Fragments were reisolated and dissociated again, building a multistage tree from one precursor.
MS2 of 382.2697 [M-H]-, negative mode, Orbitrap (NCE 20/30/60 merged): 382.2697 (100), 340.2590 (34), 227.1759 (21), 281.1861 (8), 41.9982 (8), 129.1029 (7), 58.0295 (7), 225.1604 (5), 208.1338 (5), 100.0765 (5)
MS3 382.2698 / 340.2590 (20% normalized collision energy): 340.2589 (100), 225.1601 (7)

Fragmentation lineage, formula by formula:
C20H36N3O4-, minus C2H2O gives C18H34N3O3-
Question: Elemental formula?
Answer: C20H37N3O4
Question: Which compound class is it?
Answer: Amino acids, peptides, and analogues
Question: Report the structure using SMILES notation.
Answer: CCCCC(C=O)NC(=O)C(CC(C)C)NC(=O)C(CC(C)C)NC(C)=O
Question: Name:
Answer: Calpain inhibitor I
